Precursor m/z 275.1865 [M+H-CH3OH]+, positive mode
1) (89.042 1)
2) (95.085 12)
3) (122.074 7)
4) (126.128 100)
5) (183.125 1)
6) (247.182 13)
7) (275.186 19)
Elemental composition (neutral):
C16H26N4O2
Fragment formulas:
126.128 C8H16N+, 95.085 C7H11+
Give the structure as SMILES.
COC1(C)CC(N(C)C(=O)C2CCc3[nH]nnc3C2)C1(C)C
Exam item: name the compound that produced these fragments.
N-(3-methoxy-2,2,3-trimethylcyclobutyl)-N-methyl-4,5,6,7-tetrahydro-1H-1,2,3-benzotriazole-5-carboxamide
Instrument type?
Bruker timsTOF Pro 2
Which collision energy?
20 eV
CCS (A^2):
167.8
